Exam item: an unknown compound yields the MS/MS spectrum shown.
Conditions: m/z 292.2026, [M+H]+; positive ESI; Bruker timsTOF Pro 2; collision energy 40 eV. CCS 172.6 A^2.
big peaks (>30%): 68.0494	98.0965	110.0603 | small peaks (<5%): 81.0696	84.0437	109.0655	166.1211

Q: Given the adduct [M+H]+, what is the neutral mass? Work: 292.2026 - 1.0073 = 291.1953 Da.
Accurate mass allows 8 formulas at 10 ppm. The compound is C16H25N3O2 (+2.2 ppm, 6 rings plus double bonds).
Reading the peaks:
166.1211 C10H16NO+, loss of C6H10N2O
110.0603 C6H8NO+, loss of C10H18N2O
98.0965 C6H12N+, loss of C10H14N2O2
84.0437 C4H6NO+, loss of C12H20N2O
81.0696 C6H9+, loss of C10H17N3O2
68.0494 C4H6N+, loss of C12H20N2O2
The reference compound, C=CCNC(=O)C1(NCc2c(C)noc2C)CCCCC1, has the formula C16H25N3O2.
